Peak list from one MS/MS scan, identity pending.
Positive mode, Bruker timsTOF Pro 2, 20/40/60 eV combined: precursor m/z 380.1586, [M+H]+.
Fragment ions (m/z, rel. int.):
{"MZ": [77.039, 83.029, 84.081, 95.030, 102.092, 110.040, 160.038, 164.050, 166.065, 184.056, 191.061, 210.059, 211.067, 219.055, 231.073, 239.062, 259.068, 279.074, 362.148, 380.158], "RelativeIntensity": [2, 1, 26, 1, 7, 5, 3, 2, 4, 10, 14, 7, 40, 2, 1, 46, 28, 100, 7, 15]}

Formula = C19H20F3N3O2
Smiles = c1ccc(NCc2cccnc2C(F)(F)F)c(C(=O)N2CCCC2CO)c1
Name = {1-[2-({[2-(trifluoromethyl)pyridin-3-yl]methyl}amino)benzoyl]pyrrolidin-2-yl}methanol
